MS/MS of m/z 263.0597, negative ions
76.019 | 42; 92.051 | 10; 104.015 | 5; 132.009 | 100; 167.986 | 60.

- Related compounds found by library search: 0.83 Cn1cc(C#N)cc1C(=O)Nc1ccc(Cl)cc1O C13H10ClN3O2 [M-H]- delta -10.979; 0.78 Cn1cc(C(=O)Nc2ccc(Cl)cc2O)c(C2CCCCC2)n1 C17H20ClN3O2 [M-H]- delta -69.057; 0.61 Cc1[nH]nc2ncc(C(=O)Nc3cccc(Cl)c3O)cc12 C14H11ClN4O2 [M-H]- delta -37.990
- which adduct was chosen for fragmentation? [M-H]-
- Formula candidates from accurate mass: C5H15Cl2FN6O (+0.5 ppm), C6H13ClN8S (-1.0 ppm), C13H13ClN2O2 (+1.6 ppm), C11H9FN4O3 (+4.2 ppm); 32 CHNOPSFCl formulas within 10 ppm
- Formula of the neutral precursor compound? C13H13ClN2O2
- Can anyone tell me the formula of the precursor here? C13H12ClN2O2-
- Which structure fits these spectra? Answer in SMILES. C(#N)C1(C(=O)Nc2ccc(Cl)cc2O)CCCC1
- What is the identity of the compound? N-(4-chloro-2-hydroxyphenyl)-1-cyanocyclopentane-1-carboxamide
- Instrument: Bruker timsTOF Pro 2
- CE: 60 eV
- CCS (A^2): 158.5
